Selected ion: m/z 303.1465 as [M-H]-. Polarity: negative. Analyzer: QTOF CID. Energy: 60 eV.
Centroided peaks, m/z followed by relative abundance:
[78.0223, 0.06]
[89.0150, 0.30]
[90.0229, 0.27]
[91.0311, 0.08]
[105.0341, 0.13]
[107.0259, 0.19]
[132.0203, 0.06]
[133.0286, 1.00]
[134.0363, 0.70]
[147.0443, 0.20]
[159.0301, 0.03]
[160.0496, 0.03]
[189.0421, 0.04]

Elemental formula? C15H20N4O3
Best-matching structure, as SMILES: CCC1CN(C(=O)c2ccc3[nH]c(=O)[nH]c3n2)CC(CC)O1
